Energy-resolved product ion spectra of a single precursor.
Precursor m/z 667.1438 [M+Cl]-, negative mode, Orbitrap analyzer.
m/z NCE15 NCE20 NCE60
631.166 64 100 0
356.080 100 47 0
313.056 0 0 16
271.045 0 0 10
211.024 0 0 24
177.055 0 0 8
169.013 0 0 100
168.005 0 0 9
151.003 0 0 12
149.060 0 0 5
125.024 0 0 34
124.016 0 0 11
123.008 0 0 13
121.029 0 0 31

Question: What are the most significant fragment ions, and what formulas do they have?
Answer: 631.166 C30H31O15-; 313.056 C13H13O9-; 271.045 C11H11O8-; 211.024 C9H7O6-; 169.013 C7H5O5-; 151.003 C7H3O4-; 125.024 C6H5O3-; 124.016 C6H4O3-
Question: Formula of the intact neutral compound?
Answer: C30H32O15
Question: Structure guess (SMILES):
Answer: CC12CC3(O)OC(O1)C1(COC(=O)c4ccccc4)C3CC21OC1OC(COC(=O)c2cc(O)c(O)c(O)c2)C(O)C(O)C1O
Question: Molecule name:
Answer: galloylpaeoniflorin
